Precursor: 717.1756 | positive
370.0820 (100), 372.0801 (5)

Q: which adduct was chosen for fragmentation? [2M+Na]+. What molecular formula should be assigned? C18H18ClNO4. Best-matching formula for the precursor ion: C36H36Cl2N2NaO8+. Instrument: Bruker timsTOF Pro 2. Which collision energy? 40 eV. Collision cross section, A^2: 237.1.
